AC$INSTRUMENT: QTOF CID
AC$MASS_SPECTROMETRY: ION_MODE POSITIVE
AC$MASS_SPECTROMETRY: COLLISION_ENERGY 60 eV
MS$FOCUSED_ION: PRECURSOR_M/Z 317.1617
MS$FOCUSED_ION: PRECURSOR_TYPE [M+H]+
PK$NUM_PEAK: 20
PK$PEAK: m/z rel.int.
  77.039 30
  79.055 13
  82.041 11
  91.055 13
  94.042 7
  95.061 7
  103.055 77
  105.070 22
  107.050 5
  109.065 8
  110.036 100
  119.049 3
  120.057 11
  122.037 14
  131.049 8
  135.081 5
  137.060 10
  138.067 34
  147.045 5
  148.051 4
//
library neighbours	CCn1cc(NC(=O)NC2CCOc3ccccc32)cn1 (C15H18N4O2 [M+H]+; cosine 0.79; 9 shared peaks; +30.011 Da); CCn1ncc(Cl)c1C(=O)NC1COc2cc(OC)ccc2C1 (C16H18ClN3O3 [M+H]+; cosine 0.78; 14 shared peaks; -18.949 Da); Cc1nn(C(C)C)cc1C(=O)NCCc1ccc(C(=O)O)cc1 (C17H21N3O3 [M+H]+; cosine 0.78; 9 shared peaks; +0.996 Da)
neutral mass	316.1535
formula	C16H20N4O3
precursor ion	C16H21N4O3+
fragments	138.067 C6H8N3O+, 110.036 C4H4N3O+, 105.070 C8H9+, 103.055 C8H7+, 77.039 C6H5+
diagnostic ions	91.055 = benzyl/tropylium; 77.039 = phenyl
smiles	O=C(Nc1cnn(CC)c1)NC1COc2c(cccc2OC)C1
